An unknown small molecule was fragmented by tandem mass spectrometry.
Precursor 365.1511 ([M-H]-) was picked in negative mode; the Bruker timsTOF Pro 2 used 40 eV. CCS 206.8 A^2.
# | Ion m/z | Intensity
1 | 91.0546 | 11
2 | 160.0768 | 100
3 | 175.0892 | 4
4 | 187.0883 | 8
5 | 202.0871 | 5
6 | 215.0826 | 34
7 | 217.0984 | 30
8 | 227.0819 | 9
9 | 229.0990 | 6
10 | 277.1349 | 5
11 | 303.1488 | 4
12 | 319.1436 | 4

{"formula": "C21H22N2O4", "name": "2-[1-(1-acetyl-2,3-dihydro-1H-indol-5-yl)-N-(2-phenylethyl)formamido]acetic acid", "smiles": "CC(=O)N1CCc2cc(C(=O)N(CCc3ccccc3)CC(=O)O)ccc21"}
